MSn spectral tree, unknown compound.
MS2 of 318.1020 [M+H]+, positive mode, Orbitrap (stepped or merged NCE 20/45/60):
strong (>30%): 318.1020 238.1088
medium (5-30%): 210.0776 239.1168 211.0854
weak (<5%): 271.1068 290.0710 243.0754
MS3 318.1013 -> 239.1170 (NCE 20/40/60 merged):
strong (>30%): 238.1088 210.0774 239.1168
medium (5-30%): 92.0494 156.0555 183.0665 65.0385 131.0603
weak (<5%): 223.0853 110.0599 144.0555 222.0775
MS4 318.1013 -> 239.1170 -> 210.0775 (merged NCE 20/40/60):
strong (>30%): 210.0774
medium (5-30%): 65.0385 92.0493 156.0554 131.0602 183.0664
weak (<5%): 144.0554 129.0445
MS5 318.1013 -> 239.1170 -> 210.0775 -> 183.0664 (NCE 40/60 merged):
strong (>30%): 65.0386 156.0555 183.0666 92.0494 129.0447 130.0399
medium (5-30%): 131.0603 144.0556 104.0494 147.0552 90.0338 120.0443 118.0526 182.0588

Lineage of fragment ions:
C14H16N5O2S+ -(CH3O2S)-> C13H13N5+ -(C2H5)-> C11H8N5+ -(CHN)-> C10H7N4+
Formula: C14H15N5O2S
Smiles: CCn1cnc2c(Nc3ccc(S(C)(=O)=O)cc3)ncnc21
